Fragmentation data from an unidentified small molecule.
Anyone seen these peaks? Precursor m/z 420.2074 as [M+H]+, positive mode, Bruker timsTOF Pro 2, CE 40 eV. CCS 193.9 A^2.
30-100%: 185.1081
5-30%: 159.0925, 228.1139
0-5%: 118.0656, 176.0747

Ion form [M+H]+; neutral M computed as 420.2074 - 1.0073 = 419.2001.
formula_candidates=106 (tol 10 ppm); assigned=C20H29N5O3S; error=+2.4 ppm; rdbe=9
Explained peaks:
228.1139 C13H14N3O+, loss of C7H16N2O2S
185.1081 C12H13N2+, loss of C8H17N3O3S
159.0925 C10H11N2+, loss of C10H19N3O3S
Result: 1-[1-(ethanesulfonyl)piperidin-4-yl]-3-[1-(5-methyl-1-phenyl-1H-pyrazol-4-yl)ethyl]urea | C20H29N5O3S | CCS(=O)(=O)N1CCC(NC(=O)NC(C)c2cnn(-c3ccccc3)c2C)CC1
